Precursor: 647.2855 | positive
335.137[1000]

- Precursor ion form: [2M+Na]+
- what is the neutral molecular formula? C18H20N2O3
- Deduce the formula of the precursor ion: C36H40N4NaO6+
- MS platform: Bruker timsTOF Pro 2
- CE: 20 eV
- CCS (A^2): 274.7
